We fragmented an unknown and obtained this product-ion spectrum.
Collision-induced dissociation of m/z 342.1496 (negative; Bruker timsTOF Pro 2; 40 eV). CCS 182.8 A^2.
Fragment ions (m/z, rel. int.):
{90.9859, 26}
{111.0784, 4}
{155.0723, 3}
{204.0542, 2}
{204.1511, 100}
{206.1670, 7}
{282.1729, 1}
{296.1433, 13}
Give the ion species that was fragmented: [M+HCOO]-. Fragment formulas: 296.1433 C14H22N3O2S-; 204.1511 C12H18N3-; 90.9859 C2H3O2S-. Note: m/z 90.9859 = C2H3O2S-. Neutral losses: CH2O2 (formic acid from the adduct) to 296.1433. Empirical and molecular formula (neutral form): C14H23N3O2S. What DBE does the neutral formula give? 5. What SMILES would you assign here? C1Cc2nnc(CCC3CCCCC3)n2CCS1(=O)=O.
